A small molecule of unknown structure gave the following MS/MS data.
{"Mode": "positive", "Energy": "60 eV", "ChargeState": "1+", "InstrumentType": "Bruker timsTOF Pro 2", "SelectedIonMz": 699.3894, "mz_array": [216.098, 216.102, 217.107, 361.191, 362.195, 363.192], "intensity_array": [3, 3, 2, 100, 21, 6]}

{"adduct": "[2M+H]+", "formula": "C20H23N5O", "groups": "amide, tertiary amine, nitrile, benzene ring, pyridine, piperazine", "name": "5-cyano-N-[2-(4-methyl-2-phenylpiperazin-1-yl)ethyl]pyridine-2-carboxamide", "smiles": "CN1CCN(CCNC(=O)c2ccc(C#N)cn2)C(c2ccccc2)C1"}
